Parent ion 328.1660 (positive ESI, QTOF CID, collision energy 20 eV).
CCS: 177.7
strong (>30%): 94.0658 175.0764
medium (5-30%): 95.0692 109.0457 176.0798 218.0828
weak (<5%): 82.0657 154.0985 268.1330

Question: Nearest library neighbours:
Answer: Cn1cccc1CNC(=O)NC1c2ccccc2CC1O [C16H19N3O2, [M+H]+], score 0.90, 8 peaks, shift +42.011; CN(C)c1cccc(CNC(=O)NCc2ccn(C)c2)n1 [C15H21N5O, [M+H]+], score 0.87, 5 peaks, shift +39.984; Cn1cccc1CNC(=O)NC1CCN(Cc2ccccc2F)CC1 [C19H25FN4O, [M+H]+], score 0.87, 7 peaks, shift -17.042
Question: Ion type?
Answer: [M+H]+
Question: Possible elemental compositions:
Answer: C18H21N3O3 (+1.3 ppm), C18H24ClF2N (+6.7 ppm), C16H20F3N3O (+8.8 ppm); 36 CHNOPSFCl formulas within 10 ppm
Question: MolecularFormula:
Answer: C18H21N3O3
Question: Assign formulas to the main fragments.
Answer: 218.0828 C12H12NO3+, 175.0764 C11H11O2+, 154.0985 C7H12N3O+, 94.0658 C6H8N+, 82.0657 C5H8N+
Question: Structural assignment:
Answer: COc1cccc2cc(C(C)NC(=O)NCc3cccn3C)oc12
Question: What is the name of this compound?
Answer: 3-[1-(7-methoxy-1-benzofuran-2-yl)ethyl]-1-[(1-methyl-1H-pyrrol-2-yl)methyl]urea
